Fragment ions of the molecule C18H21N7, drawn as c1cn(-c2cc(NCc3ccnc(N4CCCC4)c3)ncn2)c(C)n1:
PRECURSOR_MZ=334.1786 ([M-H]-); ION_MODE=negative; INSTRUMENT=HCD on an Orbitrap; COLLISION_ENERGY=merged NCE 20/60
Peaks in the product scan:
334.1785 ... 100.0 [C18H20N7-] | 172.0626 ... 5.1 [C8H6N5-] | 159.0672 ... 11.8 [C8H7N4-] | 158.0467 ... 3.9 [C7H4N5-] | 81.0454 ... 46.8 [C4H5N2-] | 65.0141 ... 10.1 [C3HN2-]
